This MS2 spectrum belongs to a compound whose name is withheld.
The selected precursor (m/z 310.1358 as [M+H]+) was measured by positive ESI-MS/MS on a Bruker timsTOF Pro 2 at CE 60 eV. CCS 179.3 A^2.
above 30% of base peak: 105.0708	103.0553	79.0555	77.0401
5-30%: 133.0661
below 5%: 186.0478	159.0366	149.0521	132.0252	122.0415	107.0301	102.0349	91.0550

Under [M+H]+, neutral M equals 310.1358 - 1.0073 = 309.1285 Da.
Elemental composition C18H16FN3O (+2.5 ppm, RDBE 12), picked from 32 formulas within 10 ppm.
Product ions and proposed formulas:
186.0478 C10H5FN3+, loss of C8H12O
159.0366 C9H4FN2+, loss of C9H13NO
133.0661 C9H9O+, loss of C9H8FN3
Fragment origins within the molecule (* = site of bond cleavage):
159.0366 *c1c[nH]nc1-c1ccccc1F
133.0661 *C(=O)c1ccc(C)cc1C
On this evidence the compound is N-[3-(2-fluorophenyl)-1H-pyrazol-4-yl]-2,4-dimethylbenzamide (C18H16FN3O), SMILES Cc1ccc(C(=O)Nc2c[nH]nc2-c2ccccc2F)c(C)c1.
